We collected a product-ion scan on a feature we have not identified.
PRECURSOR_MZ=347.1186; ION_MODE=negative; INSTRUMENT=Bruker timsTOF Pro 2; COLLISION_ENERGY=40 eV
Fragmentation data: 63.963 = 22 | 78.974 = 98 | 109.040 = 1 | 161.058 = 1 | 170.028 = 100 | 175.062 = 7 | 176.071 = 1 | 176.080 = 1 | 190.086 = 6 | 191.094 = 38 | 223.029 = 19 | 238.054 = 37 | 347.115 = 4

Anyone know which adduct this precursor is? [M-H]-. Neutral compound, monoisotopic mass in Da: 348.1256. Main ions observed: 238.054 C11H12NO3S-; 191.094 C9H11N4O-; 170.028 C7H8NO2S-; 78.974 HNO2S-; 63.963 O2S-. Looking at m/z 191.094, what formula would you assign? C9H11N4O-. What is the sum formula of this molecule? C16H20N4O3S. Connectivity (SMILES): CN1C(=O)CC(NS(=O)(=O)Cc2ccccc2)C1c1ccnn1C.
